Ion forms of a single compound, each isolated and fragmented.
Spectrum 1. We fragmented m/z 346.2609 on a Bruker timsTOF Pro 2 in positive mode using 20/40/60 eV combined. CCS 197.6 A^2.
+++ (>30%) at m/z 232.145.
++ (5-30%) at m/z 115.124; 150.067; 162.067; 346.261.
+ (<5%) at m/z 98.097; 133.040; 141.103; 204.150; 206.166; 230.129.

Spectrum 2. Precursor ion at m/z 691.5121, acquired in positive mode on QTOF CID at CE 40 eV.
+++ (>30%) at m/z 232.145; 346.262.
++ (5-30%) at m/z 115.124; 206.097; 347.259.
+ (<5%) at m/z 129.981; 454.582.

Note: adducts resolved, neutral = 345.2536 from 346.2609 as [M+H]+; 345.2524 from 691.5121 as [2M+H]+.
Formula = C19H31N5O
Fragments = from the [2M+H]+ precursor, 346.262 C19H32N5O+; 232.145 C13H18N3O+; 115.124 C6H15N2+
Smiles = Cc1cc(NC(=O)NCC2CCCNC2)cnc1N1CCCCC1C
Name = 3-[5-methyl-6-(2-methylpiperidin-1-yl)pyridin-3-yl]-1-[(piperidin-3-yl)methyl]urea
